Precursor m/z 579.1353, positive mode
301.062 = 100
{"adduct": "[2M+Na]+", "formula": "C13H14N2O3S", "rdbe": "8", "instrument": "Bruker timsTOF Pro 2", "collision_energy": "20 eV", "ccs": "231.3"}
